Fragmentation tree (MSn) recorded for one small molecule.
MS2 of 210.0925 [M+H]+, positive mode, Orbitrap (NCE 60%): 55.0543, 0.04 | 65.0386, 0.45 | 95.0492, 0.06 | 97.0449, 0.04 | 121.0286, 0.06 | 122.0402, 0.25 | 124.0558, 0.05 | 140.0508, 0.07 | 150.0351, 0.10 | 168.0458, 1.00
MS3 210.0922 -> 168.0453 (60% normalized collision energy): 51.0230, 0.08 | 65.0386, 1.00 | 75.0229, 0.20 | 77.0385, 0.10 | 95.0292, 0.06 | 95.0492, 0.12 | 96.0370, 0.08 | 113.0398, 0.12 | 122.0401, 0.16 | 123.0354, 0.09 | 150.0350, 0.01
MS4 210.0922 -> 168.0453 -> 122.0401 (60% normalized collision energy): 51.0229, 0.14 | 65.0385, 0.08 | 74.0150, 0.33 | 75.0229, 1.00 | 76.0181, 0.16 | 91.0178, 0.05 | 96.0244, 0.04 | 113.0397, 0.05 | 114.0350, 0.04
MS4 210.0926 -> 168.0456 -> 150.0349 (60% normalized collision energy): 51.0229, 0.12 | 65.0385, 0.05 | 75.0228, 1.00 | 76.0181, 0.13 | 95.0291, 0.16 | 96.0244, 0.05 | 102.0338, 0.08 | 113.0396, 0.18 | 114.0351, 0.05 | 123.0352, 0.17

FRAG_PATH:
C11H13FNO2+ -(C3H6)-> C8H7FNO2+ -(CH2O2)-> C7H5FN+
C11H13FNO2+ -(C3H6)-> C8H7FNO2+ -(H2O)-> C8H5FNO+
{"formula": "C11H12FNO2", "smiles": "O=C(O)c1ccc(F)c(N2CCCC2)c1"}
